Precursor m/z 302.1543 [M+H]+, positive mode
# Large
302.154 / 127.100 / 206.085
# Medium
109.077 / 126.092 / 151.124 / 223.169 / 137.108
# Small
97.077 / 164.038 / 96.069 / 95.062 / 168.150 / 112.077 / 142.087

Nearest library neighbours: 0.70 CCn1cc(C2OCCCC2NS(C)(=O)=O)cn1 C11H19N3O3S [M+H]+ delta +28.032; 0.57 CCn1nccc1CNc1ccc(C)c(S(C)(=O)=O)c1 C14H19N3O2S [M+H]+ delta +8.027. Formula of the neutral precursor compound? C13H23N3O3S. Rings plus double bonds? 4. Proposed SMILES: Cc1cc(C)n(CC(C)CNC(=O)C(C)S(C)(=O)=O)n1. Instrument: Bruker timsTOF Pro 2. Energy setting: 20/40/60 eV combined.
